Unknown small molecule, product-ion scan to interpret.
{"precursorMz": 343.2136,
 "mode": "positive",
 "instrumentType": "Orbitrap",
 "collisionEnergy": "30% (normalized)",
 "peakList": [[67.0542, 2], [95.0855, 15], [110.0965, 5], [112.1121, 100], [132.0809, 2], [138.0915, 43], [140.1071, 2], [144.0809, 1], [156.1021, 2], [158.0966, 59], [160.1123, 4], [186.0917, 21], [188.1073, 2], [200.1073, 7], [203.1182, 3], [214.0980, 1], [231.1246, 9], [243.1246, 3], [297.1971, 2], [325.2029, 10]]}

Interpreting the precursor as [M+H]+ gives M = 343.2136 - 1.0073, i.e. 342.2063 Da.
Considering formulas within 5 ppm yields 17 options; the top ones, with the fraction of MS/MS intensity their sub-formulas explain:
C10H28FN8O2P +1.9 ppm, 84%
C19H26N4O2 +2.2 ppm, 100%
C9H27FN10OS -3.2 ppm, 66%
C9H24F2N10O2 +3.4 ppm, 72%
best_formula=C19H26N4O2 ppm_error=+2.2 rdbe=9
Explaining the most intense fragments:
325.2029 C19H25N4O+, loss of water (H2O)
231.1246 C12H15N4O+, loss of C7H12O
138.0915 C8H12NO+, loss of C11H15N3O
112.1121 C7H14N+, loss of C12H13N3O2
95.0855 C7H11+, loss of C12H16N4O2
Which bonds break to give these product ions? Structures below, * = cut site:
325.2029 *C(C)(C)C1CCCN1C(=O)Cc1nnn(-c2ccc(C)cc2)c1C
138.0915 *C(=O)N1CCCC1C(*)(C)C
112.1121 *N1CCCC1C(*)(C)C
Structure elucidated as Cc1ccc(-n2nnc(CC(=O)N3CCCC3C(C)(C)O)c2C)cc1; its formula is C19H26N4O2.
